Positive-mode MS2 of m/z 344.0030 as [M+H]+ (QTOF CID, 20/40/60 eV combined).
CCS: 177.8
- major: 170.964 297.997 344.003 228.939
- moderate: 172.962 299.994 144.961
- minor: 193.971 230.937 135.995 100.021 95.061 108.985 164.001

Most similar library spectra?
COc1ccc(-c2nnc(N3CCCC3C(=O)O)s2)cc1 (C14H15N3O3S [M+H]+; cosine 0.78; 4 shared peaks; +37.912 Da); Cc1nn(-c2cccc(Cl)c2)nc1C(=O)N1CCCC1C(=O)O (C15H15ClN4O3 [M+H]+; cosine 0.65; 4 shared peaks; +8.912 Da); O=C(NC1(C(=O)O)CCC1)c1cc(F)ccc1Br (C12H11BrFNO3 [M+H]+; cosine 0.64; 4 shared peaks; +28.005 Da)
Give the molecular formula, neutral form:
C13H11Cl2N3O2S
Fragment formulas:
297.997 C12H10Cl2N3S+, 228.939 C8H3Cl2N2S+, 144.961 C6H3Cl2+
What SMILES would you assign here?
O=C(O)C1CCCN1c1nnc(-c2cc(Cl)cc(Cl)c2)s1
